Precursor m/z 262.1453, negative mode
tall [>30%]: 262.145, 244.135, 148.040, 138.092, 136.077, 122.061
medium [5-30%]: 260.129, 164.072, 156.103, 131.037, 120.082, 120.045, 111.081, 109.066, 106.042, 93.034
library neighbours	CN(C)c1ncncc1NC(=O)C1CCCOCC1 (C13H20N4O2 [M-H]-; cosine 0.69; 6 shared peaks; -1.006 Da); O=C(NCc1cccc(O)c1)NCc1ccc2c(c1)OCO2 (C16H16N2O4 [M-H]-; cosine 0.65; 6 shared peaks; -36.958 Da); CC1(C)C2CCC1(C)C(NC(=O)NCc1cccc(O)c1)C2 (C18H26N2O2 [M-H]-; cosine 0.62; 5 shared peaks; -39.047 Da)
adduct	[M-H]-
neutral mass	263.1521
formula	C15H21NO3
precursor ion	C15H20NO3-
groups	amide; phenol; alcohol; benzene ring
smiles	O=C(CC1CCCCC1O)NCc1cccc(O)c1
instrument	Bruker timsTOF Pro 2
collision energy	40 eV
ccs	160.8
